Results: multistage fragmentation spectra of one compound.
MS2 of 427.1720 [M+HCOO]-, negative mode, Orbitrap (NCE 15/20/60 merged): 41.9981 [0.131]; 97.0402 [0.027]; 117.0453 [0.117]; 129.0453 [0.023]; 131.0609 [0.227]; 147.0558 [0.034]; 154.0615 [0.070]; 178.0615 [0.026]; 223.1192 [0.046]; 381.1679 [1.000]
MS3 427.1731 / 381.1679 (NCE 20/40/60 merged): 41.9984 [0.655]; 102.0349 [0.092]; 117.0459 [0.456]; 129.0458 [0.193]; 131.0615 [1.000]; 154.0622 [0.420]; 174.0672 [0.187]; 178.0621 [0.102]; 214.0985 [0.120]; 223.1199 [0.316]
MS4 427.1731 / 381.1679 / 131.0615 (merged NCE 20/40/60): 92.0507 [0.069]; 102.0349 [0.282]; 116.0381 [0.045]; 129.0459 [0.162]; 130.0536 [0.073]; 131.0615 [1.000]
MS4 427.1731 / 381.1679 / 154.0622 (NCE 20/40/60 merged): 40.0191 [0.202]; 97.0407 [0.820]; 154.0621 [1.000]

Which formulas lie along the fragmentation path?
C20H23N6O5-, minus CH2O2 gives C19H21N6O3-, minus C11H14N4O3 gives C8H7N2-
C20H23N6O5-, minus CH2O2 gives C19H21N6O3-, minus C13H13N3O gives C6H8N3O2-
Question: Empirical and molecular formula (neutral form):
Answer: C19H22N6O3
Question: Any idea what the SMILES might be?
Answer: n1(C)c(=O)cc(N2CCC(NC(=O)Cn3cnc4ccccc43)C2)n(C)c1=O
